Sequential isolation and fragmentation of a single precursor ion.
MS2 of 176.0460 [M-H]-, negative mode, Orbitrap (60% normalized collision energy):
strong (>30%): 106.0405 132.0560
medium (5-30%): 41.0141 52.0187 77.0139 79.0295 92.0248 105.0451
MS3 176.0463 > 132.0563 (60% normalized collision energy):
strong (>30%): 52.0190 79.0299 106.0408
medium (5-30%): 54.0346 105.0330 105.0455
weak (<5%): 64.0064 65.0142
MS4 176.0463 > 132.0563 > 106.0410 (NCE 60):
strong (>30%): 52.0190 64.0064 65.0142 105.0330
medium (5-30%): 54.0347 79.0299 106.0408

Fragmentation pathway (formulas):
C8H6N3O2- -(CO2)-> C7H6N3- -(C2H2)-> C5H4N3-
1. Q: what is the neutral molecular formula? C8H7N3O2
2. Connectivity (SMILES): Cc1nc2ncccn2c1C(=O)O
